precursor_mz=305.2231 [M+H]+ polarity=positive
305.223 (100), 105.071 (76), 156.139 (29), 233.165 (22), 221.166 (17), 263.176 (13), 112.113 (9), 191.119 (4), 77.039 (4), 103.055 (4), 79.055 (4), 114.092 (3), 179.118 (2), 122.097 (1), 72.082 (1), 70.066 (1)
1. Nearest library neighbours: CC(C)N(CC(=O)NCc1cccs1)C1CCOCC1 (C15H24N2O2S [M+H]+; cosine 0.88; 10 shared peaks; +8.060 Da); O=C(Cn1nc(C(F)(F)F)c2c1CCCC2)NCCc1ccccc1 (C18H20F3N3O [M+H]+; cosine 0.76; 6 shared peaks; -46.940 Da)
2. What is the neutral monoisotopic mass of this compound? 304.2151
3. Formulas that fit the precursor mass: C11H28N8S (+0.2 ppm), C18H28N2O2 (+2.5 ppm), C17H33ClO2 (-3.6 ppm), C11H25FN8O (+7.5 ppm); 9 CHNOPSFCl formulas within 10 ppm
4. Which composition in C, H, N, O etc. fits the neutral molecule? C18H28N2O2
5. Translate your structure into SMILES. Cc1ccccc1CNC(=O)CN(C(C)C)C1CCOCC1
6. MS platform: Bruker timsTOF Pro 2
7. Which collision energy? 20/40/60 eV combined
8. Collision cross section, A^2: 178.8
